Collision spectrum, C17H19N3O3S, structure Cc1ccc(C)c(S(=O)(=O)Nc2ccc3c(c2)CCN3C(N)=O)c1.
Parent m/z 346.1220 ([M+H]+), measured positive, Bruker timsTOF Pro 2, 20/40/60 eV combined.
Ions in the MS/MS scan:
106.0660[6]; 132.0687[3]; 133.0767[100]; 176.0822[36]; 346.1224[6].
CCS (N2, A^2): 189.9
